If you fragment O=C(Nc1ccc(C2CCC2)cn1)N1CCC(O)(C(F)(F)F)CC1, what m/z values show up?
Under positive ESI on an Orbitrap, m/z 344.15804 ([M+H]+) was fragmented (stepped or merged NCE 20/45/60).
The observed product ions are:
| m/z | rel. int. |
|---|---|
| 104.04928 | 3 |
| 122.05989 | 8 |
| 132.06177 | 6 |
| 147.05515 | 100 |
| 152.06807 | 9 |
| 170.07877 | 14 |
| 175.08667 | 82 |
| 344.15774 | 39 |
